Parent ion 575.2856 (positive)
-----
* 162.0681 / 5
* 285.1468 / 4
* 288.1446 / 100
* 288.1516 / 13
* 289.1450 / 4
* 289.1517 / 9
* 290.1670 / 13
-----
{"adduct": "[2M+H]+", "neutral_mass": "287.1382", "formula": "C14H17N5O2", "fragments": "288.1446 C14H18N5O2+", "smiles": "NC(=O)c1ccc(-c2nnn(CC3CCCCO3)n2)cc1", "instrument": "Bruker timsTOF Pro 2", "collision_energy": "20 eV", "ccs": "242.4"}
